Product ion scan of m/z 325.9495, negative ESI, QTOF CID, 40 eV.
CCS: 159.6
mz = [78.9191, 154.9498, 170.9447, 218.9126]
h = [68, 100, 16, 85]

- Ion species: [M-H]-
- Neutral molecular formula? C12H10BrNO3S
- Identify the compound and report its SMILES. O=S(=O)(Nc1ccccc1O)c1ccc(Br)cc1
